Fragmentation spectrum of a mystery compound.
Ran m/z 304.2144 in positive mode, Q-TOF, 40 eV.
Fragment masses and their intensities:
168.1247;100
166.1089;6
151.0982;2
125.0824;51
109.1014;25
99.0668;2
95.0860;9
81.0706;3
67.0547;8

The [M+H]+ assignment implies a neutral mass of 304.2144 - 1.0073 = 303.2071 Da.
We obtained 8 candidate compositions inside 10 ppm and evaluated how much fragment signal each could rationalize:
C13H26FN5O2 +0.2 ppm, 96%
C14H30N3O2P -1.5 ppm, 100%
C15H30ClN3O -2.0 ppm, 100%
C16H25N5O +4.0 ppm, 100%
Fragment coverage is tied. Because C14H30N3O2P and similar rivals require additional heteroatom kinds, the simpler C16H25N5O is chosen (+4.0 ppm; RDBE 7).
Annotated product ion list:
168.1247 C7H14N5+, loss of C9H12O
125.0824 C5H9N4+, loss of C11H17NO
109.1014 C8H13+, loss of C8H13N5O
95.0860 C7H11+, loss of C9H15N5O
67.0547 C5H7+, loss of C11H19N5O
With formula C16H25N5O, the structure that explains the spectrum is Cc1n[nH]c(N2CCN(C(=O)CC3CC4CCC3C4)CC2)n1.
